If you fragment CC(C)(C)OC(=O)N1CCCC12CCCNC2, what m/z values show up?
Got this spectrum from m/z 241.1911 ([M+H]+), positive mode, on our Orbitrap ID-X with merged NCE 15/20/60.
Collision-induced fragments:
[241.1909,19.8] [185.1282,100.0] [141.1383,23.6] [124.1116,71.4] [96.0803,20.7] [70.0648,4.4]
